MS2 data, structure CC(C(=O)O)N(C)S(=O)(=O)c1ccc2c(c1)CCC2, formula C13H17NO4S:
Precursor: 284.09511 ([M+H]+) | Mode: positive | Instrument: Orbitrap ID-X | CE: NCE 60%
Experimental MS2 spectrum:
strong (>30%): 58.06485 [C3H8N+] 91.05382 [C7H7+] 115.05383 [C9H7+] 135.08003
medium (5-30%): 117.06950 [C9H9+]
weak (<5%): 55.05399 56.04923 [C3H6N+] 79.02093 116.06162 [C9H8+]
